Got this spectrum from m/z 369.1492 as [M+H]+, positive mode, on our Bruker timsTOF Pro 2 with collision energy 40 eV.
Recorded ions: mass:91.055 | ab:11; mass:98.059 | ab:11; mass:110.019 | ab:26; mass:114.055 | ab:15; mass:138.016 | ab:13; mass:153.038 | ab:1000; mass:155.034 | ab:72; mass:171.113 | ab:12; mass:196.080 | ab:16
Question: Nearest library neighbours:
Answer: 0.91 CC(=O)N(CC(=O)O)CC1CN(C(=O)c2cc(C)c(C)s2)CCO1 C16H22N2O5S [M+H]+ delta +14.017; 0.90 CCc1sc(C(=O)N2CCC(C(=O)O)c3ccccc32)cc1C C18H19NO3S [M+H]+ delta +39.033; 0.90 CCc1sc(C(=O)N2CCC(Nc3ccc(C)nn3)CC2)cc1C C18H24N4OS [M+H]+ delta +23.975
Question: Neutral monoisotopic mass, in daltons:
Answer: 368.1406
Question: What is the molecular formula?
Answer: C17H24N2O5S
Question: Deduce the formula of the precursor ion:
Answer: C17H25N2O5S+
Question: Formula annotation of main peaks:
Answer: 155.034 C7H7O4+; 153.038 C8H9OS+
Question: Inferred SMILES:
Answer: CCc1sc(C(=O)N2CCOC(CN(CC(=O)O)C(C)=O)C2)cc1C
Question: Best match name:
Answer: 2-(N-{[4-(5-ethyl-4-methylthiophene-2-carbonyl)morpholin-2-yl]methyl}acetamido)acetic acid
